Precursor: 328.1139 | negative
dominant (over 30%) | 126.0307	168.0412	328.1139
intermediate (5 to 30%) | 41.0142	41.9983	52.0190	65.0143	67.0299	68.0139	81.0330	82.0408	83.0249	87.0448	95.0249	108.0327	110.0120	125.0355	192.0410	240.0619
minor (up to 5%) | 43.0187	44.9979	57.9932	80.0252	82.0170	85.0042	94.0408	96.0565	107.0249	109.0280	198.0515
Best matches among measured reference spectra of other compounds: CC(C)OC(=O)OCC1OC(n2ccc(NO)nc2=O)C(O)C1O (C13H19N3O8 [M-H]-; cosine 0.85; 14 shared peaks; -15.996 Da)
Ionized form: [M-H]-
Formulas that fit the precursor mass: C12H22F3N3S2 (+1.4 ppm), C10H19N9S2 (+2.1 ppm), C14H18ClF2N5 (-2.1 ppm), C17H16F5N (+2.7 ppm), C13H19N3O7 (-3.4 ppm); 26 CHNOPSFCl formulas within 5 ppm
Predicted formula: C13H19N3O7
Precursor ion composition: C13H18N3O7-
In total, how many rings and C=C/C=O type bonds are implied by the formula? 6
Any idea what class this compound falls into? Nucleosides, nucleotides, and analogues > Pyrimidine nucleosides
Structure, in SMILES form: OC1C(COC(=O)C(C)C)OC(n2ccc(NO)nc2=O)C1O
Instrument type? Orbitrap ID-X, MSn scans merged into one pseudo-MS2
Collision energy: merged NCE 20/30/40/60
